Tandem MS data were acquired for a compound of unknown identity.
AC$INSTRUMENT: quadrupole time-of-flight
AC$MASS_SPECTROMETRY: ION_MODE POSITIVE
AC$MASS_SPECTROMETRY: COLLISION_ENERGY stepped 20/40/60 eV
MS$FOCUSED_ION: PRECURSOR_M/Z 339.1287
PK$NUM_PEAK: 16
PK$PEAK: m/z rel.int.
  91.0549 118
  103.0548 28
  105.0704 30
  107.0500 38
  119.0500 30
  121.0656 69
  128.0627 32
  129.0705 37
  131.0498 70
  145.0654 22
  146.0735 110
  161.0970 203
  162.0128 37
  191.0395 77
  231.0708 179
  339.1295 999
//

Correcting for [M+H]+, the parent compound comes out at 339.1287 - 1.0073 = 338.1214 Da.
formula_candidates=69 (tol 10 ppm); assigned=C18H18N4OS; error=+3.8 ppm; rdbe=12
Fragments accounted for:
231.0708 C11H11N4S+, loss of C7H8O
191.0395 C8H7N4S+, loss of C10H12O
162.0128 C7H4N3S+, loss of C11H15NO
161.0970 C11H13O+, loss of C7H6N4S
131.0498 C9H7O+, loss of C9H12N4S
129.0705 C10H9+, loss of C8H10N4OS
121.0656 C8H9O+, loss of C10H10N4S
107.0500 C7H7O+, loss of C11H12N4S
91.0549 C7H7+, loss of C11H12N4OS; benzyl/tropylium
The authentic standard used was 2-{5-[2-(2-methoxyphenyl)pyrrolidin-1-yl]-1,3,4-thiadiazol-2-yl}pyridine, C18H18N4OS, SMILES COc1ccccc1C1CCCN1c1nnc(-c2ccccn2)s1.
